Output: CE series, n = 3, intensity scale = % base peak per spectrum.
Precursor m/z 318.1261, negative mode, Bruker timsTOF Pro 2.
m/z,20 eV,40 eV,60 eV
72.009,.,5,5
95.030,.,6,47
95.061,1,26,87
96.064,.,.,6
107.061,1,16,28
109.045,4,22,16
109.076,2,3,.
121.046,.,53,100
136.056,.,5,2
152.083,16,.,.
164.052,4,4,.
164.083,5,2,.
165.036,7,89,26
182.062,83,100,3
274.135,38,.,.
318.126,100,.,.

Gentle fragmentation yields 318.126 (C16H17FN3O3-) as the main ion, while stronger fragmentation makes 121.046 (C8H6F-) the main ion.
Question: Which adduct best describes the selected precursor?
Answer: [M-H]-
Question: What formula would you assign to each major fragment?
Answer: 274.135 C15H17FN3O-; 182.062 C9H9FNO2-; 165.036 C9H6FO2-; 152.083 C7H10N3O-; 121.046 C8H6F-; 109.045 C7H6F-; 107.061 C6H7N2-; 95.061 C5H7N2-
Question: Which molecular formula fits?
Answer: C16H18FN3O3
Question: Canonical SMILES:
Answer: c1cc(F)ccc1CC(NC(=O)Cn1nc(C)cc1C)C(=O)O
